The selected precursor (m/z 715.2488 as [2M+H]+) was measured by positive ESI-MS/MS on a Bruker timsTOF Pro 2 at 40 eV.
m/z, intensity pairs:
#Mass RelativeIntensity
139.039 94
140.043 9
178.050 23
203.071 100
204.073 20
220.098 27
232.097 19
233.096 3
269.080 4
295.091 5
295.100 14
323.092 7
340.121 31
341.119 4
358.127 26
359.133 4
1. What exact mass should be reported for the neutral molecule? 357.1212
2. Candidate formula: C19H19NO6
3. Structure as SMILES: c1(C)oc(CNC(=O)C2CC2c2ccc3c(c2)OCCO3)cc1C(=O)O
4. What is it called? 5-({[2-(2,3-dihydro-1,4-benzodioxin-6-yl)cyclopropyl]formamido}methyl)-2-methylfuran-3-carboxylic acid
